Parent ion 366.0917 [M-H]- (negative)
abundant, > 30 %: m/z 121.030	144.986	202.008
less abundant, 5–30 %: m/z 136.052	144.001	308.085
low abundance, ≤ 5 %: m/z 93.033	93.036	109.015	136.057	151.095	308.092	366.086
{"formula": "C18H19ClFNO4", "fragments": "308.085 C16H16ClFNO2-, 202.008 C8H6ClFNO2-, 144.986 C6H3ClFO-", "rdbe": "9", "smiles": "COc1ccc(CCNC(=O)COc2ccc(F)c(Cl)c2)cc1OC", "instrument": "Bruker timsTOF Pro 2", "collision_energy": "stepped 20/40/60 eV", "ccs": "179.3"}
